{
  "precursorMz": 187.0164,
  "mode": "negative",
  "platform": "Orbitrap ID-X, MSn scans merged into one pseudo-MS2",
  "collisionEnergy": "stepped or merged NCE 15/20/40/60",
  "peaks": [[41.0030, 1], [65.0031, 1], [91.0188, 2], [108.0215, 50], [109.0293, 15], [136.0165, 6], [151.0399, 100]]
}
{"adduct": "[M+Cl]-", "formula": "C8H8O3", "smiles": "CC(=O)c1ccc(O)c(O)c1", "name": "3',4'-Dihydroxyacetophenone", "main_family": "Pinaceae"}
